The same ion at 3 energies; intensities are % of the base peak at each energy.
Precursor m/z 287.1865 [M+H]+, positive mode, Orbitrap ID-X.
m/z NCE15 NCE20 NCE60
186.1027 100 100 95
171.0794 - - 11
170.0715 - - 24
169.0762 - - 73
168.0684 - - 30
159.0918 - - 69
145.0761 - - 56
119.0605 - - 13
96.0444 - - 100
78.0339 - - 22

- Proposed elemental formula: C16H22N4O
- Structure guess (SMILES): Cc1nn(-c2ccccn2)c(C)c1CNCC1CCCO1
